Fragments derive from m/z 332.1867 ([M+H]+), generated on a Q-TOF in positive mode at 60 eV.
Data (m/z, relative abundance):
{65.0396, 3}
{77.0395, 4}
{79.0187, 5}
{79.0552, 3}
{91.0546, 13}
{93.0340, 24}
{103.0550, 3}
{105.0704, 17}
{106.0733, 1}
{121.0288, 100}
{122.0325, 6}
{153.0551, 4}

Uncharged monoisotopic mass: 331.1784. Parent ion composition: C19H26NO4+. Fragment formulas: 153.0551 C8H9O3+; 121.0288 C7H5O2+; 105.0704 C8H9+; 93.0340 C6H5O+; 91.0546 C7H7+; 79.0552 C6H7+; 79.0187 C5H3O+; 77.0395 C6H5+. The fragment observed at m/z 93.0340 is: C6H5O+. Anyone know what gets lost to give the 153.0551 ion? C11H17NO. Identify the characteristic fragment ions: 91.0546 = benzyl/tropylium, 77.0395 = phenyl. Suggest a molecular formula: C19H25NO4. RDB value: 8. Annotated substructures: ester; alcohol; methoxy; secondary amine; benzene ring; furan. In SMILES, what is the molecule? COC(=O)c1cc(CNC(c2ccccc2)C(C)(C)CO)oc1C. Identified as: methyl 5-{[(3-hydroxy-2,2-dimethyl-1-phenylpropyl)amino]methyl}-2-methylfuran-3-carboxylate.
